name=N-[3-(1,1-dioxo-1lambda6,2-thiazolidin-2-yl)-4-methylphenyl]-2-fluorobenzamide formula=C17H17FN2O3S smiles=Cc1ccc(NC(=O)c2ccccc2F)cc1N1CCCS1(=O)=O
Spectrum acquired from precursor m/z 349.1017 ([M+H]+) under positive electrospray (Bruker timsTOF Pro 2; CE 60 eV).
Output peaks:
94.064 32 C6H8N+
105.070 100
116.049 32 C8H6N+
152.041 11
